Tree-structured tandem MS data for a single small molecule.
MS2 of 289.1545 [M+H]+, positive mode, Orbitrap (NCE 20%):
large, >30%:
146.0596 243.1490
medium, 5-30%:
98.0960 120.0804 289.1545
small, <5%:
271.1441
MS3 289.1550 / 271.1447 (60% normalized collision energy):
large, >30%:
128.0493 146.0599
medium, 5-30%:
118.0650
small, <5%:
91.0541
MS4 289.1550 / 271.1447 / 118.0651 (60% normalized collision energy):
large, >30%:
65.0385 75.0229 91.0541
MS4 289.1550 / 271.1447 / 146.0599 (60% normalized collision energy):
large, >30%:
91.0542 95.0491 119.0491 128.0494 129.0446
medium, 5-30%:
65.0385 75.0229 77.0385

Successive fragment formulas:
C16H21N2O3+, minus H2O gives C16H19N2O2+, minus C8H11NO2 gives C8H8N+
C16H21N2O3+, minus H2O gives C16H19N2O2+, minus C7H11NO gives C9H8NO+
FORMULA	C16H20N2O3
SMILES	C1CCCCC1(NC(=O)N1CCc2ccccc21)C(=O)O
